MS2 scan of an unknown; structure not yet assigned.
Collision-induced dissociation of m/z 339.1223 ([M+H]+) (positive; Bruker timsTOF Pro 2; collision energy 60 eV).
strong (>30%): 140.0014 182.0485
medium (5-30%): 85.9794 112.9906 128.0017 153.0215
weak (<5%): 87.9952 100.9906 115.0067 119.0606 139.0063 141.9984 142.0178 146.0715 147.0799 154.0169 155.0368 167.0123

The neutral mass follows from [M+H]+ as 339.1223 - 1.0073 = 338.1150 Da.
Even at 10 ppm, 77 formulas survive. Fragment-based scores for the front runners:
C10H16F2N6O5 0.0 ppm, 99%
C15H19ClN4O3 +1.3 ppm, 99%
C14H19N4O4P +1.9 ppm, 99%
C11H20F2N6S2 -2.6 ppm, 99%
C13H18N6O3S -3.2 ppm, 99%
Fragments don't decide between C15H19ClN4O3 and C10H16F2N6O5 here. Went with C15H19ClN4O3 (+1.3 ppm, RDBE 8).
Breaking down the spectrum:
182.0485 C8H9ClN3+, loss of C7H11NO3
153.0215 C7H6ClN2+, loss of C8H14N2O3
140.0014 C5H3ClN3+, loss of C10H17NO3
128.0017 C4H3ClN3+, loss of C11H17NO3
112.9906 C4H2ClN2+, loss of C11H18N2O3
Result: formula C15H19ClN4O3, SMILES n1c(N2CCCC2)ncc(Cl)c1C(=O)NC(C)(C(=O)O)C1CC1
